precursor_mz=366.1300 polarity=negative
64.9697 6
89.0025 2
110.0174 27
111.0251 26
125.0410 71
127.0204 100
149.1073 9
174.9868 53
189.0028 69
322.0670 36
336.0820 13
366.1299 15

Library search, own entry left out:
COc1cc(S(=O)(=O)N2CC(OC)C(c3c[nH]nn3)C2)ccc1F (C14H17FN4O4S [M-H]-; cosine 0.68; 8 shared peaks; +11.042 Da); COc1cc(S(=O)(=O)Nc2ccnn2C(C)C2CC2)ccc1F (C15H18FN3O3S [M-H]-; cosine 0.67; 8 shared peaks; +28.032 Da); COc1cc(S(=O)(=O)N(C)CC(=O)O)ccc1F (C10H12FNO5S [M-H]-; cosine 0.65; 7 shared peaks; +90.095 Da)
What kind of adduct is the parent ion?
[M-H]-
What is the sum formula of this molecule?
C17H22FN3O3S
Precursor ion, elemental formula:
C17H21FN3O3S-
Moieties:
methoxy, sulfonamide, benzene ring, pyridine, aryl fluoride
Translate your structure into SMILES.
C(NS(=O)(=O)c1ccc(F)c(OC)c1)c1ccc(N(CC)CC)nc1
Instrument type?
Bruker timsTOF Pro 2
Collision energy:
40 eV
Collision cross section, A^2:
189.4
